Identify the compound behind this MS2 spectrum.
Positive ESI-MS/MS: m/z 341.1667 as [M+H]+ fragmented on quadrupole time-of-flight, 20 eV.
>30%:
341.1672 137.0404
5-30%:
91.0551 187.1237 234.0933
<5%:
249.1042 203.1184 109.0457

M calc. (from [M+H]+): 341.1667 - 1.0073 = 340.1594 Da
Against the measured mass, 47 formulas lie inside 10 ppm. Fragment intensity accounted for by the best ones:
C13H21FN8S +0.1 ppm, 100%
C17H22F2N2O3 -1.3 ppm, 100%
C20H21FN2O2 +2.1 ppm, 100%
Fragment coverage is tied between C20H21FN2O2 and C13H21FN8S; the assignment is C20H21FN2O2 (+2.1 ppm, RDBE 11).
Key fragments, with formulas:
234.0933 C13H13FNO2+, loss of C7H9N
137.0404 C8H6FO+, loss of C12H16N2O
Assigned: N-benzyl-1-(3-fluoro-4-methylbenzoyl)pyrrolidine-3-carboxamide / C20H21FN2O2 / Cc1ccc(C(=O)N2CCC(C(=O)NCc3ccccc3)C2)cc1F
